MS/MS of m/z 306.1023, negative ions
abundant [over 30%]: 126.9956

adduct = [M-H]-
formula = C15H18ClN3O2
smiles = Cc1cc(NC(=O)CCCOc2ccccc2Cl)n(C)n1
name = 4-(2-chlorophenoxy)-N-(1,3-dimethyl-1H-pyrazol-5-yl)butanamide
instrument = Bruker timsTOF Pro 2
collision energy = 20 eV
ccs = 187.7
